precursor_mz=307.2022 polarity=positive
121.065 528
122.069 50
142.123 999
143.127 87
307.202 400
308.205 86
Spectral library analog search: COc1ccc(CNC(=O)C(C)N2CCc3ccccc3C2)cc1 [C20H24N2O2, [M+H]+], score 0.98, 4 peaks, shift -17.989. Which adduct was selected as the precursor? [M+H]+. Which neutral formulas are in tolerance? C10H26N8OS (-0.3 ppm), C17H26N2O3 (+1.9 ppm), C15H31O4P (-3.5 ppm), C17H26F4 (-7.0 ppm), C15H25F3N2O (+9.9 ppm); 15 CHNOPSFCl formulas within 10 ppm. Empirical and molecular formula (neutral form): C17H26N2O3. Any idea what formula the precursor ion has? C17H27N2O3+. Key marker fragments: 121.065 = methoxybenzyl. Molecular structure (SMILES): COc1ccc(CNC(=O)C(C)N2CC(C)OC(C)C2)cc1. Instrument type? Bruker timsTOF Pro 2. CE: 20 eV. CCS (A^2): 180.5.
